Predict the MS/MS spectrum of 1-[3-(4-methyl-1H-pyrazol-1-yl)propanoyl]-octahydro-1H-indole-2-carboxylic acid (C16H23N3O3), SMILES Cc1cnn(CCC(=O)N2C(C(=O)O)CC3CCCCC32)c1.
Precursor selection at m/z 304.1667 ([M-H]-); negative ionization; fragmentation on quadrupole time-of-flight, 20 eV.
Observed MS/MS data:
mz 81.046 intens 5 C4H5N2-; mz 168.102 intens 100 C9H14NO2-; mz 222.109 intens 7; mz 222.114 intens 46 C12H16NO3-; mz 304.167 intens 51 C16H22N3O3-
